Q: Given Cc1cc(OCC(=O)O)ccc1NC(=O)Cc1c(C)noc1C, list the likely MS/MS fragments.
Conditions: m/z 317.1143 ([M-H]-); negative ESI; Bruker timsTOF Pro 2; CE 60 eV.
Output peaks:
m/z,height [%]
120.045,100
148.040,75
92.049,72
121.052,58
107.049,6
107.039,5
160.039,5
134.024,5
CCS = 184.9
